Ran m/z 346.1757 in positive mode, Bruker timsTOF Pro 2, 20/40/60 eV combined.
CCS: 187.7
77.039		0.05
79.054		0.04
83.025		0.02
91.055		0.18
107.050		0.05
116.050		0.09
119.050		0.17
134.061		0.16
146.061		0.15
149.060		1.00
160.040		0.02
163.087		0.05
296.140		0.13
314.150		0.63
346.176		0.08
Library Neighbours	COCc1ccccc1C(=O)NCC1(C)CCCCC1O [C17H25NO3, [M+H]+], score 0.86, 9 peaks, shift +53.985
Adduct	[M+H]+
Formula	C18H23N3O4
Diagnostic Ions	91.055 = benzyl/tropylium; 77.039 = phenyl
Smiles	COCc1ccccc1C(=O)NCC1CC(c2nc(C)no2)CC1O
